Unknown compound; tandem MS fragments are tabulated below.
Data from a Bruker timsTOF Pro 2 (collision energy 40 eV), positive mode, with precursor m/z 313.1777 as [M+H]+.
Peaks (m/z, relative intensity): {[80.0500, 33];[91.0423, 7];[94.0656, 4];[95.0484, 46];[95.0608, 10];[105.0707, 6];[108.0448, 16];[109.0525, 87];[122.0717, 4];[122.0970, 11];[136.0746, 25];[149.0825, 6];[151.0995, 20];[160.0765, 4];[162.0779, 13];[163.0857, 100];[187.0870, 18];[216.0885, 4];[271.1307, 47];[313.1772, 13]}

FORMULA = C16H20N6O
SMILES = CCCOc1cc(CNc2c(C)c(C)nc3ncnn23)ccn1
